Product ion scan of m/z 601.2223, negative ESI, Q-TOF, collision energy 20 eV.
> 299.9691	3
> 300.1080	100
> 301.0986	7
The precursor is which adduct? [2M-H]-
Elemental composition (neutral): C12H14F3N5O
How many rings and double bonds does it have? 7
